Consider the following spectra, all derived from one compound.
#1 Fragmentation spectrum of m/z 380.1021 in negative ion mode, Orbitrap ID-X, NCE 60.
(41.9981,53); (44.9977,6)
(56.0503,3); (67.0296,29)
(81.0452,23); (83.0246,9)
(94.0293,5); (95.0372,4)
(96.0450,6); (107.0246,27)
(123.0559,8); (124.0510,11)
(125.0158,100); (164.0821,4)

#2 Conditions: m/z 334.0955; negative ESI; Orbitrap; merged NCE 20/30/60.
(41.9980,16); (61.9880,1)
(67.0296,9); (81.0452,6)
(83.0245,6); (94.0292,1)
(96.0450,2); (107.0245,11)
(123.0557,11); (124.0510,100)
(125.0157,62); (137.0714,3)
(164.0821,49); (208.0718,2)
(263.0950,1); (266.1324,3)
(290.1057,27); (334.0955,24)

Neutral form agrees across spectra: 335.1039 from 380.1021 as [M+HCOO]-; 335.1028 from 334.0955 as [M-H]-.
Formula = C16H18ClN3O3
Fragments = from the [M+HCOO]- precursor, 125.0158 C7H6Cl-; 107.0246 C5H3N2O-; 81.0452 C4H5N2-; 67.0296 C3H3N2-; 41.9981 CNO-
Smiles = CC(C)(Cc1ccccc1Cl)NC(=O)Cn1ccc(C(=O)O)n1
